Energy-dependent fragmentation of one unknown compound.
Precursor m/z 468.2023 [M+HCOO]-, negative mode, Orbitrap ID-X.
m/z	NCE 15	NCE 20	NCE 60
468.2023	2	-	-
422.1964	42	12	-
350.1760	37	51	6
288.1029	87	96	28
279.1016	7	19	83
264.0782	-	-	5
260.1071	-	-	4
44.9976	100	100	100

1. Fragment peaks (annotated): 422.1964 C25H28NO5-, 350.1760 C22H24NO3-, 288.1029 C19H14NO2-, 279.1016 C18H15O3-
2. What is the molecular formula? C25H29NO5
3. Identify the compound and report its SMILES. COCCCNC(=O)C(C)Oc1cc(C)cc2oc(=O)c(Cc3ccccc3)c(C)c12
4. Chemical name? 2-[(3-benzyl-4,7-dimethyl-2-oxo-2H-chromen-5-yl)oxy]-N-(3-methoxypropyl)propanamide
